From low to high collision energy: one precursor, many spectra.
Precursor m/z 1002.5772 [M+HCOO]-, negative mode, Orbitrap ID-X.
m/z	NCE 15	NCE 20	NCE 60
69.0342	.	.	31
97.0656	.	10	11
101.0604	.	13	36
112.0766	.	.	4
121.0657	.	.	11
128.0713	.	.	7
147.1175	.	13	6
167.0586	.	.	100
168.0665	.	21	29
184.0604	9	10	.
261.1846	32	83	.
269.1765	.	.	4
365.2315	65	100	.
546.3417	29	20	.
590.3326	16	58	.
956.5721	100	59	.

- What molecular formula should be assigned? C53H83NO14
- What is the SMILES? COC1CC2CCC(C)C(O)(O2)C(=O)C(=O)N2CCCCC2C(=O)OC(C(C)CC2CCC(OCCO)C(OC)C2)CC(=O)C(C)C=C(C)C(O)C(OC)C(=O)C(C)CC(C)C=CC=CC=C1C
- Common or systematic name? 001, RAD
